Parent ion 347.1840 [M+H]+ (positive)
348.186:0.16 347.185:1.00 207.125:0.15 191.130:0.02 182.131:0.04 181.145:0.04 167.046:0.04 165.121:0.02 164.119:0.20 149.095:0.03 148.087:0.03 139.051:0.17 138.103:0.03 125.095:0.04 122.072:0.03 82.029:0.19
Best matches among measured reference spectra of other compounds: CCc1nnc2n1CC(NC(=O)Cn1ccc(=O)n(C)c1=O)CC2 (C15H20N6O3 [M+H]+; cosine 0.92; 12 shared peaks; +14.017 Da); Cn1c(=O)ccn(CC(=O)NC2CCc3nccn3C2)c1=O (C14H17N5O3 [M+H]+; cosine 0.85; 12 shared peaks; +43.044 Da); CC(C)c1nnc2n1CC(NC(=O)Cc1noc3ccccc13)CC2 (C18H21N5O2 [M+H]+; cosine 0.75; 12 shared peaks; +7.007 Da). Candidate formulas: C16H22N6O3 (+4.0 ppm), C11H28F2N6S2 (-5.1 ppm), C12H26F3N4O2P (+6.3 ppm), C15H27ClF4N2 (-9.1 ppm); 48 CHNOPSFCl formulas within 10 ppm. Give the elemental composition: C16H22N6O3. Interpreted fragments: 207.125 C10H15N4O+; 181.145 C9H17N4+; 167.046 C7H7N2O3+; 164.119 C9H14N3+; 148.087 C8H10N3+; 139.051 C6H7N2O2+; 122.072 C6H8N3+; 82.029 C4H4NO+. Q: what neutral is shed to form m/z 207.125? C6H8N2O2. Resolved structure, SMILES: CC(C)c1nnc2n1CC(NC(=O)Cn1ccc(=O)n(C)c1=O)CC2. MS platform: Bruker timsTOF Pro 2. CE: stepped 20/40/60 eV.
